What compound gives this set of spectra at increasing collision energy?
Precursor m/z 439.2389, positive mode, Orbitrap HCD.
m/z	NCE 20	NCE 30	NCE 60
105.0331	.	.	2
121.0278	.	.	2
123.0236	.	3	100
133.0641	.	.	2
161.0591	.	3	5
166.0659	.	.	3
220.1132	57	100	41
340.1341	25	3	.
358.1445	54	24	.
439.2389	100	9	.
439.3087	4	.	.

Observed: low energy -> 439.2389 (C26H32FN2O3+) base peak; high energy -> 123.0236 (C7H4FO+) base peak.
Adduct: [M+H]+
Formula: C26H31FN2O3
Smiles: CC1CCN(C(=O)c2ccc(OCC3CCCN(C(=O)c4ccccc4F)C3)cc2)CC1
Name: 1-(2-FLUOROBENZOYL)-3-{[4-(4-METHYLPIPERIDINE-1-CARBONYL)PHENOXY]METHYL}PIPERIDINE
